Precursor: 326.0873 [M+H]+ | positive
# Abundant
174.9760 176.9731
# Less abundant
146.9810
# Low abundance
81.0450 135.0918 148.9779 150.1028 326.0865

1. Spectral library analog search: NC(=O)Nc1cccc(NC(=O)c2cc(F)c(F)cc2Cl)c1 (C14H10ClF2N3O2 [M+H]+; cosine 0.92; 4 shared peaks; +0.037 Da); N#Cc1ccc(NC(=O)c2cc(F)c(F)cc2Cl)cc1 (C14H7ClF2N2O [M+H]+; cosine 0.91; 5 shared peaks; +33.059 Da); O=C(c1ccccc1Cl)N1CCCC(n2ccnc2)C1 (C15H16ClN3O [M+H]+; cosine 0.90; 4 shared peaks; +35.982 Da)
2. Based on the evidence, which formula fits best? C15H14ClF2N3O
3. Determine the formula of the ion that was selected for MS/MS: C15H15ClF2N3O+
4. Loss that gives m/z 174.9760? C8H13N3
5. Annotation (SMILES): C1C(c2ccn[nH]2)CCCN1C(=O)c1cc(F)c(F)cc1Cl
6. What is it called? 1-(2-chloro-4,5-difluorobenzoyl)-3-(1H-pyrazol-5-yl)piperidine
7. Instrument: Bruker timsTOF Pro 2
8. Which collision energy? 40 eV
9. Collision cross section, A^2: 166.3
